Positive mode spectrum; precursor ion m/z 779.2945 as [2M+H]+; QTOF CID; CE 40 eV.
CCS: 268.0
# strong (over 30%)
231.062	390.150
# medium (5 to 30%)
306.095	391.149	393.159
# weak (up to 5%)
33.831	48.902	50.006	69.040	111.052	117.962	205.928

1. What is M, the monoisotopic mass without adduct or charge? 389.1439
2. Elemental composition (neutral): C21H21F2NO4
3. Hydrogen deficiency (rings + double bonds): 11
4. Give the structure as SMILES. Cc1cc(F)ccc1-c1ccc(C(=O)N(CC(=O)O)C2CCOCC2)cc1F
